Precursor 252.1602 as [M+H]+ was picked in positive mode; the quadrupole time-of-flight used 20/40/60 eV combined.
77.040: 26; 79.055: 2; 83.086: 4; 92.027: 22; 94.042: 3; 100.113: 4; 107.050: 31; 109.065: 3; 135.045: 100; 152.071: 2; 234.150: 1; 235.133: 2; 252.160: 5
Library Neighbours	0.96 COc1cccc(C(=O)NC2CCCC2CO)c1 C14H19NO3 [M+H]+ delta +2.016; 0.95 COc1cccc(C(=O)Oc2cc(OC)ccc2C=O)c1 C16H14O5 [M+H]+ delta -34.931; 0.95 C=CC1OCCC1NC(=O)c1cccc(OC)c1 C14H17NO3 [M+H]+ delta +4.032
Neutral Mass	251.1521
Formula	C14H21NO3
Fragments	135.045 C8H7O2+; 107.050 C7H7O+; 77.040 C6H5+
Groups	amide; alcohol; methoxy; benzene ring
Smiles	COc1cccc(C(=O)NC(CO)CC(C)C)c1
